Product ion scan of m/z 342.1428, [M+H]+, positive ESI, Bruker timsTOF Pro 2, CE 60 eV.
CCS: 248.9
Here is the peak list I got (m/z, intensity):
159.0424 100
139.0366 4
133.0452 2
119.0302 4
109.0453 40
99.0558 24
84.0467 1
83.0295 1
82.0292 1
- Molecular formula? C16H18F3N3O2
- Predicted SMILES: C(N)(=O)NC1(C(=O)N(Cc2ccc(C(F)(F)F)cc2)C2CC2)CC1
